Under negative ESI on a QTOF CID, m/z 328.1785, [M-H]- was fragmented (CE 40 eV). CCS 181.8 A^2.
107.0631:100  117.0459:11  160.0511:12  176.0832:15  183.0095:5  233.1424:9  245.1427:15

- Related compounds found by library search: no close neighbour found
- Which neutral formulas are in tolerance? C9H25ClFN9O (+1.0 ppm), C17H23N5O2 (+1.8 ppm), C10H28N5O5P (+9.0 ppm), C14H24F5N3 (-9.9 ppm); 26 CHNOPSFCl formulas within 10 ppm
- Give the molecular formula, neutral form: C17H23N5O2
- Give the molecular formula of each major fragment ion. 245.1427 C13H17N4O-, 233.1424 C12H17N4O-, 176.0832 C9H10N3O-, 117.0459 C7H5N2-, 107.0631 C6H7N2-
- 2D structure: C#CCNC(=O)CN1CCCN(C(=O)c2n[nH]c3c2CCC3)CC1
